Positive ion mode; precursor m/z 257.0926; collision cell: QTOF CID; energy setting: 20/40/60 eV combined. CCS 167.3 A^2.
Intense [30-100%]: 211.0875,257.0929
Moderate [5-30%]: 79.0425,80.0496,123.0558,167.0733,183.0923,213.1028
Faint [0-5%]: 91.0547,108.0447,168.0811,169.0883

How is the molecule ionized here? [M+H]+. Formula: C14H12N2O3. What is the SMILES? O=C(NC(C(=O)O)c1ccccc1)c1ccncc1. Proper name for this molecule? (2S)-2-phenyl-2-[(pyridin-4-yl)formamido]acetic acid.
